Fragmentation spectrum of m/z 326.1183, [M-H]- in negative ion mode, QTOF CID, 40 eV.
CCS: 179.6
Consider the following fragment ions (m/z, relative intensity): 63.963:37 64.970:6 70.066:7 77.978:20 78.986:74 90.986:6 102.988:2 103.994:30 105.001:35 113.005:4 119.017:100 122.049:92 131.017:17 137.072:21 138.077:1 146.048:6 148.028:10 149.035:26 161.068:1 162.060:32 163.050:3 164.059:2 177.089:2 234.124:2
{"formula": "C14H21N3O4S", "smiles": "COc1ccc(NC(=O)CC2CS(=O)(=O)CCN2C)c(C)n1"}
